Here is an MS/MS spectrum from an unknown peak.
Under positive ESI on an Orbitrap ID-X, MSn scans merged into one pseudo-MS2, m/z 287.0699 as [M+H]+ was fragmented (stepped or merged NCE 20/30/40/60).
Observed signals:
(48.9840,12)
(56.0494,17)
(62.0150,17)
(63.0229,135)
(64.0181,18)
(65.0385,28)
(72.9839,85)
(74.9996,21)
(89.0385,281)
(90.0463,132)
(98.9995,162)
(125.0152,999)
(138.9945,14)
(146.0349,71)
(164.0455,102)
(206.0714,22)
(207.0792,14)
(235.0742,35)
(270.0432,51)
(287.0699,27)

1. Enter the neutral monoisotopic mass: 286.0621
2. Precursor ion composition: C14H12ClN4O+
3. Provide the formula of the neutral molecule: C14H11ClN4O
4. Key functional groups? amide, benzene ring, pyrazole, pyrimidine, aryl chloride
5. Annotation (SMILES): O=C(NCc1cccc(Cl)c1)c1cc2ncccn2n1
